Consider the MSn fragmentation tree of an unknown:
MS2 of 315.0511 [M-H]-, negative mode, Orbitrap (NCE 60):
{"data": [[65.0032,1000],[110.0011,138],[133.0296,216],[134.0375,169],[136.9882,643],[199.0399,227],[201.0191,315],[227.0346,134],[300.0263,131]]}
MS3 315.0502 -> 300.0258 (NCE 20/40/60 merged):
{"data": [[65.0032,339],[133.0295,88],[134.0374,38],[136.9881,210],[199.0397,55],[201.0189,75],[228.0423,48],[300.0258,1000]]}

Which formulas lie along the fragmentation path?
C16H11O7- -(CH3)-> C15H8O7-
Assigned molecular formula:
C16H12O7
Compound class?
Flavonoids / O-methylated flavonoids
NP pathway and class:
Shikimates and Phenylpropanoids / Flavonoids / Flavones
Can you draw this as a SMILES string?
c12cc(O)c(OC)c(O)c1c(=O)cc(-c1ccc(O)c(O)c1)o2
Which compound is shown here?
6-Methoxyluteolin
Has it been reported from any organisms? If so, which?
Salvia rosmarinus, Aloysia citrodora, Tanacetum parthenium and others
